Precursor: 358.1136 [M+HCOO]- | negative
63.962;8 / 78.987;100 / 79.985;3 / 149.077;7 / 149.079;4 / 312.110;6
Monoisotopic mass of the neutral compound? 313.1148. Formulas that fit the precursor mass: C15H20FNO3S (+1.9 ppm), C12H25Cl2N3S (+2.5 ppm), C10H21ClFN5OS (+4.7 ppm), C18H19NO2S (+5.6 ppm), C13H20ClN5S (+8.3 ppm); 38 CHNOPSFCl formulas within 10 ppm. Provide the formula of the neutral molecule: C15H20FNO3S. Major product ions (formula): 312.110 C15H19FNO3S-; 149.077 C10H10F-; 78.987 CH3O2S-; 63.962 O2S-. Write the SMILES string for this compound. CS(=O)(=O)CCCNC(=O)C1(c2ccc(F)cc2)CCC1. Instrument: Bruker timsTOF Pro 2. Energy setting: 40 eV. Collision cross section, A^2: 178.2.
